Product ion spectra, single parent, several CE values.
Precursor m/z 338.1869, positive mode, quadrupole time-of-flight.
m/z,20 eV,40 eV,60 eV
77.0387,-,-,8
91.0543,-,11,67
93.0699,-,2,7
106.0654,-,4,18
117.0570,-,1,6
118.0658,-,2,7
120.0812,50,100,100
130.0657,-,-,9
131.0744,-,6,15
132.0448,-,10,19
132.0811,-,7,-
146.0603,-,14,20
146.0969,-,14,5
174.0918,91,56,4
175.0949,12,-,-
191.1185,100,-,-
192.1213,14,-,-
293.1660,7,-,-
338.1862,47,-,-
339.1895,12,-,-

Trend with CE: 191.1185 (C11H15N2O+) dominant early, 120.0812 (C8H10N+) dominant late.
Question: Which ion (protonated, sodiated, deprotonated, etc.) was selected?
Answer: [M+H]+
Question: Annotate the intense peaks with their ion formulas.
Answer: 191.1185 C11H15N2O+, 174.0918 C11H12NO+, 146.0969 C10H12N+, 146.0603 C9H8NO+, 132.0448 C8H6NO+, 131.0744 C9H9N+, 120.0812 C8H10N+, 106.0654 C7H8N+
Question: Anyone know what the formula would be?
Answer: C20H23N3O2
Question: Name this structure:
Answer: N-[3-({2-[(2-methylphenyl)amino]acetamido}methyl)phenyl]cyclopropanecarboxamide
Question: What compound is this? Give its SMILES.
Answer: Cc1ccccc1NCC(=O)NCc1cccc(NC(=O)C2CC2)c1
